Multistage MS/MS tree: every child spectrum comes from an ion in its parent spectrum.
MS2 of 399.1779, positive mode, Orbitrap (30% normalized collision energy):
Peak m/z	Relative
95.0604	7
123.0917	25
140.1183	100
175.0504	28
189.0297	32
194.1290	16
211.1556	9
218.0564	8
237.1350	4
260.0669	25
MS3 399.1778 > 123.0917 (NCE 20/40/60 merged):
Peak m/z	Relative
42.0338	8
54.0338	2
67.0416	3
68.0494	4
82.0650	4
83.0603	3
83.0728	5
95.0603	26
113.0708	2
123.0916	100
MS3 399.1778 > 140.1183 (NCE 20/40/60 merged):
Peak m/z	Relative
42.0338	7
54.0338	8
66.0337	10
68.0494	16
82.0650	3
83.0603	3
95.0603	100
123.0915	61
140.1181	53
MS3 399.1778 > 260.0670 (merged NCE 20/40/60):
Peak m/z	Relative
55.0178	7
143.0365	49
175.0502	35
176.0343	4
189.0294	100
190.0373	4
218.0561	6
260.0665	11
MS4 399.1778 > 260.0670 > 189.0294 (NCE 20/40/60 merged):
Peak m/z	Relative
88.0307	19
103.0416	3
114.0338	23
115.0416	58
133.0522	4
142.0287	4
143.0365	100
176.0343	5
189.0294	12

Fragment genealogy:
C19H23N6O4+ -(C12H12N4O4)-> C7H11N2+
C19H23N6O4+ -(C12H9N3O4)-> C7H14N3+
C19H23N6O4+ -(C7H13N3)-> C12H10N3O4+ -(C3H5NO)-> C9H5N2O3+
adduct	[M+H]+
formula	C19H22N6O4
smiles	O=C(CCNC(=O)c1cc2cccc([N+](=O)[O-])c2[nH]1)NCCCc1cn[nH]c1C
